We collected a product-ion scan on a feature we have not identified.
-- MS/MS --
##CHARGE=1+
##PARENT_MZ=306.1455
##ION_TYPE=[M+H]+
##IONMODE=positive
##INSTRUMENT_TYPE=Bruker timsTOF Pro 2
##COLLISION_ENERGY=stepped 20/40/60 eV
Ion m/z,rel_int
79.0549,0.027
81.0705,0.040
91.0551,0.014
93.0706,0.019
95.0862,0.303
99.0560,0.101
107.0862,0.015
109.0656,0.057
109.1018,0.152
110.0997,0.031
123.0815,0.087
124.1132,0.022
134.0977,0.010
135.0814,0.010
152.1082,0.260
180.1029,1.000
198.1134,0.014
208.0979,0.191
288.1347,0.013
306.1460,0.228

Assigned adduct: [M+H]+. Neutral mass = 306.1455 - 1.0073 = 305.1382 Da.
Mass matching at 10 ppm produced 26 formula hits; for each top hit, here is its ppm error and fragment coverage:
C15H19N3O4 +2.2 ppm, 99%
C10H20ClN7O2 +5.0 ppm, 99%
C9H20N7O3P +5.6 ppm, 99%
C10H17F2N7O2 -9.7 ppm, 98%
Candidate C15H19N3O4 preferred (+2.2 ppm, RDBE 8); candidates such as C10H20ClN7O2 achieve the same coverage only with more heteroatom kinds.
Interpretation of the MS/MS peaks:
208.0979 C11H14NO3+, loss of C4H6N2O
180.1029 C10H14NO2+, loss of C5H6N2O2
152.1082 C9H14NO+, loss of C6H6N2O3
123.0815 C8H11O+, loss of C7H9N3O3
109.1018 C8H13+, loss of C7H7N3O4
99.0560 C4H7N2O+, loss of C11H13NO3
95.0862 C7H11+, loss of C8H9N3O4
Compound: 2-{1,3-dioxo-2-azaspiro[4.5]decan-2-yl}-N-(5-methyl-1,2-oxazol-3-yl)acetamide. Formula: C15H19N3O4. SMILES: Cc1cc(NC(=O)CN2C(=O)CC3(CCCCC3)C2=O)no1.
